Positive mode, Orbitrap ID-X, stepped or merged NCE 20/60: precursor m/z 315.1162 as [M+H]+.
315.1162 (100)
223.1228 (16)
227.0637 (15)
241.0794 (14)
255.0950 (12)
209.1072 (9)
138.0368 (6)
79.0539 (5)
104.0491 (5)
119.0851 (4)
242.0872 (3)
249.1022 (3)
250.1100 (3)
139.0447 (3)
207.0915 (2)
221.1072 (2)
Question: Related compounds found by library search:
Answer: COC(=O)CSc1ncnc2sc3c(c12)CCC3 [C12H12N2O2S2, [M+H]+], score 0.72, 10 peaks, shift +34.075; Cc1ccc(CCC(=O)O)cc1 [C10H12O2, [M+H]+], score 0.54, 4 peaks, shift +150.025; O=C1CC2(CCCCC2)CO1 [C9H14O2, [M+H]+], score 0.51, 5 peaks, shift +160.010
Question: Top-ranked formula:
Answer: C17H18N2O2S
Question: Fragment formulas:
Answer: 255.0950 C15H15N2S+, 241.0794 C14H13N2S+, 227.0637 C13H11N2S+, 209.1072 C14H13N2+, 79.0539 C6H7+
Question: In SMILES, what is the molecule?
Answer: COC(=O)CSc1nc(-c2ccccc2)nc2c1CCCC2
